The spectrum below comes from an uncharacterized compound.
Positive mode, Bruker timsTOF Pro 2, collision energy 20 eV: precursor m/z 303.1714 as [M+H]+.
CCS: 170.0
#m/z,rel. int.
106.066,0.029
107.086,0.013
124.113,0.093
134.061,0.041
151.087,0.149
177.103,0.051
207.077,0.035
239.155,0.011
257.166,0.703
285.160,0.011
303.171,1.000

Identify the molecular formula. C17H22N2O3
Structure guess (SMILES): CCc1ccnc(C(=O)N2C(C(=O)O)CC3CCCCC32)c1
